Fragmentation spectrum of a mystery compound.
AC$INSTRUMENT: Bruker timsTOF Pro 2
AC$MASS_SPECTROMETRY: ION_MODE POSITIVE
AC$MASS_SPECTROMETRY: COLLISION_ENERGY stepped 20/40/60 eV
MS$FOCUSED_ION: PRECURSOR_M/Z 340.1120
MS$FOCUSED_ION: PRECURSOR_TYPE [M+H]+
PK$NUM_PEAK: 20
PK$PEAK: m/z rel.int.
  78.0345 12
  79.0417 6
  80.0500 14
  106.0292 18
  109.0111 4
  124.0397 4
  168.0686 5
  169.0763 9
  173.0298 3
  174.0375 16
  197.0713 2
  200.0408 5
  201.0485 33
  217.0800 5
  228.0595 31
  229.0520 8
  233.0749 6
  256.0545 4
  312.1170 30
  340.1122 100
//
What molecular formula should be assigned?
C18H17N3O2S
Assigned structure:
c1cc(C(=O)N(CC2CCCO2)c2nc3ccccc3s2)ccn1
